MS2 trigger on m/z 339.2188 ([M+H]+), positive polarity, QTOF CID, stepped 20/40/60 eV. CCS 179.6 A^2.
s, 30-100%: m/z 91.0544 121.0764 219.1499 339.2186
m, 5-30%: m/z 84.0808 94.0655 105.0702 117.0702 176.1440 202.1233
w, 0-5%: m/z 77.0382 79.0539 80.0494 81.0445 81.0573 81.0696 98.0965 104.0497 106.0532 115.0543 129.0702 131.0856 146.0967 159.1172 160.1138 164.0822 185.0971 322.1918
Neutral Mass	338.2107
Formula	C20H26N4O
Diagnostic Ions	84.0808 = tetrahydropyridinium (piperidine type); 77.0382 = phenyl
Groups	urea, benzene ring, piperidine, pyrazole
Smiles	CC1(c2ccccc2)CCCN(C(=O)NC2CCCc3cn[nH]c32)C1
